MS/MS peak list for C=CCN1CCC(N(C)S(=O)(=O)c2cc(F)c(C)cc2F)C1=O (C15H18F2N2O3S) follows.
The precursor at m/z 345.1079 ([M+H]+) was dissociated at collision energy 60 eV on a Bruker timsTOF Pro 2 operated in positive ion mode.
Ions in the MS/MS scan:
68.050:8 70.066:10 84.045:7 95.030:4 96.045:4 96.081:51 98.060:7 101.020:12 107.030:10 115.036:8 124.076:100 127.036:38
